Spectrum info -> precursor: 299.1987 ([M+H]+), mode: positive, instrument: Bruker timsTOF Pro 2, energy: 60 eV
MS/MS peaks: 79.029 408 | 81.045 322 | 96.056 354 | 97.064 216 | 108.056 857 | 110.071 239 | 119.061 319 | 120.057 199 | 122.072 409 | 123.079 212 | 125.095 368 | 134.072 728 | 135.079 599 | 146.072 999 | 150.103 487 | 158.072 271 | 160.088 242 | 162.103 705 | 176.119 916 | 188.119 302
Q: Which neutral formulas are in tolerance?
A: C15H26F4O (-1.9 ppm), C18H25F3 (+2.0 ppm), C16H22N6 (+2.8 ppm); 15 CHNOPSFCl formulas within 10 ppm
Q: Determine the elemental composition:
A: C16H22N6
Q: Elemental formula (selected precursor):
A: C16H23N6+
Q: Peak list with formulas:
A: 176.119 C10H14N3+; 146.072 C8H8N3+; 108.056 C5H6N3+
Q: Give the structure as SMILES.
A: CC(C)c1n[nH]c(C2CN(c3cnccn3)CC2C2CC2)n1
